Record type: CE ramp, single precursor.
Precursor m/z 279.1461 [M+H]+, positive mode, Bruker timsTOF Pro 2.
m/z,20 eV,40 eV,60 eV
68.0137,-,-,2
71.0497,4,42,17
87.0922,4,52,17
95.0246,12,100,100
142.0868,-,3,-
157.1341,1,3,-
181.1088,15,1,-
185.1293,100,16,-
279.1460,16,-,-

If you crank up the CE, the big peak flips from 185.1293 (C9H17N2O2+) to 95.0246 (C4H3N2O+).
fragments: 185.1293 C9H17N2O2+, 181.1088 C8H13N4O+, 95.0246 C4H3N2O+, 87.0922 C4H11N2+, 71.0497 C4H7O+
formula: C13H18N4O3
smiles: C1CCC(C(=O)N2CCN(C(=O)c3cn[nH]c3)CC2)O1
